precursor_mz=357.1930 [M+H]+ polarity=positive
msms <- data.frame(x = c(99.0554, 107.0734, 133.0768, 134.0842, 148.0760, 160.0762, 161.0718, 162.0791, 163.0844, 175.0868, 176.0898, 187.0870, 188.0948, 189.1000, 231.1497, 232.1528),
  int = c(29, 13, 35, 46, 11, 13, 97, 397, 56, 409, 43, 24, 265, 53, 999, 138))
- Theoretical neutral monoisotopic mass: 356.1848
- Identify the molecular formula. C19H24N4O3
- Fragment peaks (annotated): 231.1497 C14H19N2O+; 188.0948 C11H12N2O+; 175.0868 C10H11N2O+; 162.0791 C9H10N2O+; 161.0718 C9H9N2O+; 134.0842 C8H10N2+; 133.0768 C8H9N2+
- Inferred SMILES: c1c(NC(CCCC)C(=O)Nc2cc(C)on2)ccc2c1CCC(=O)N2
- Instrument: Bruker timsTOF Pro 2
- Energy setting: 40 eV
- CCS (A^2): 193.9
